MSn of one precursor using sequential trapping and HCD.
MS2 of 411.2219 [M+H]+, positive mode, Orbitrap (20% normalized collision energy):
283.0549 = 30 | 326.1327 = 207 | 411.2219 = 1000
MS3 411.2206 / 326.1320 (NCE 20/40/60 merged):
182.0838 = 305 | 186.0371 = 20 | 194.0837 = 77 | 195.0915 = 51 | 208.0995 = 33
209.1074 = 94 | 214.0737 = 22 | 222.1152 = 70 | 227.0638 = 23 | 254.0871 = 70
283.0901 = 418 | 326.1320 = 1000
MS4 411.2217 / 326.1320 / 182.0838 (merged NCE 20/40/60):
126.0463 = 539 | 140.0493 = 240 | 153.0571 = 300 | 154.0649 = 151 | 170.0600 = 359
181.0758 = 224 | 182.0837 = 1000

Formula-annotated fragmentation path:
C23H31N4OS+, minus C5H11N gives C18H20N3OS+, minus C6H10NOS gives C12H10N2+
From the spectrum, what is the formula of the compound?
C23H30N4OS
Title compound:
N-[2-(PIPERIDIN-1-YL)ETHYL]-4-[6-(THIOMORPHOLIN-4-YL)PYRIDIN-3-YL]BENZAMIDE
Deduced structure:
O=C(NCCN1CCCCC1)c1ccc(-c2ccc(N3CCSCC3)nc2)cc1
